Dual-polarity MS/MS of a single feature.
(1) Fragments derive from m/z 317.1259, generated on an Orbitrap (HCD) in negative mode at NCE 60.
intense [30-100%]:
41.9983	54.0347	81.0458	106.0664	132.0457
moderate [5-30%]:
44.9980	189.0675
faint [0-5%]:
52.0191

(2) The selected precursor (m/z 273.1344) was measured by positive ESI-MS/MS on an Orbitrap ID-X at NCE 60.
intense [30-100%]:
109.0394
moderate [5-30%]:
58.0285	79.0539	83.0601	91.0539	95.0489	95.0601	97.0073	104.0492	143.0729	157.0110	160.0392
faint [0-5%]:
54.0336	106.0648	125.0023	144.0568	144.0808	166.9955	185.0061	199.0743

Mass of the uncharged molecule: 272.1277 from 317.1259 as [M+HCOO]-; 272.1271 from 273.1344 as [M+H]+.
Molecular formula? C14H16N4O2
Give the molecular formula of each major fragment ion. from the [M+H]+ precursor, 160.0392 C9H6NO2+; 109.0394 C5H5N2O+; 97.0073 C8H+; 83.0601 C4H7N2+; 58.0285 C2H4NO+
Enter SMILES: N(C)C(=O)c1ccc(C)c(NC(=O)c2ccnn2C)c1
